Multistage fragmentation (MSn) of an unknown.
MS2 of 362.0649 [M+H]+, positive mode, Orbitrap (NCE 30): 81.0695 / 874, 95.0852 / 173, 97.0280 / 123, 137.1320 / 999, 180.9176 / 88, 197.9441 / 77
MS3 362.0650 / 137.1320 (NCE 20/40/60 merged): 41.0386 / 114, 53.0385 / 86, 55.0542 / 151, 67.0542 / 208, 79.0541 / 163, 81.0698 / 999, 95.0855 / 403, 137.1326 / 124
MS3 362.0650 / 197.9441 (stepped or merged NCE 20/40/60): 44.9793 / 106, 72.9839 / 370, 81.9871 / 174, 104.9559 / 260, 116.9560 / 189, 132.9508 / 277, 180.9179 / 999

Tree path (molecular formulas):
C15H21ClNO3S2+, minus C5H4ClNO3S2 gives C10H17+
C15H21ClNO3S2+, minus C11H16O gives C4H5ClNO2S2+
Assigned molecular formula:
C15H20ClNO3S2
Compound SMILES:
O=C(NS(=O)(=O)c1sccc1Cl)C1CCC2CCCCC2C1
